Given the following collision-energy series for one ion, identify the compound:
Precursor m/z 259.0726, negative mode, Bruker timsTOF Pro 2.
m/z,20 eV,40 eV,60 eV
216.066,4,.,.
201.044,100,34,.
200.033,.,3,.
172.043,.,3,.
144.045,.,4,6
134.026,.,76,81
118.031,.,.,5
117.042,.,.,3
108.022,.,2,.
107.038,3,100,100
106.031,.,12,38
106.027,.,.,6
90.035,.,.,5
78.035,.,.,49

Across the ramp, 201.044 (C11H7NO3-) is the base peak at the low end and 107.038 (C6H5NO-) at the high end.
Which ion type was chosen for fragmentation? [M-H]-. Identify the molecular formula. C13H12N2O4. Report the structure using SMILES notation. NC(=O)COc1ccc(NC(=O)c2ccoc2)cc1.
